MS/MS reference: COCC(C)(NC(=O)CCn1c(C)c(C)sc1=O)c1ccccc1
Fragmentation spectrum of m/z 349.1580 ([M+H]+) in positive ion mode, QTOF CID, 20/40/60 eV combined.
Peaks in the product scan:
INTENSE, 30-100%:
115.0546 [C9H7+] 117.0702 [C9H9+] 130.0325 [C5H8NOS+] 149.0968 [C10H13O+] 184.0435 [C8H10NO2S+]
MODERATE, 5-30%:
91.0543 142.0327 [C6H8NOS+] 201.0700
Collision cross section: 181.8
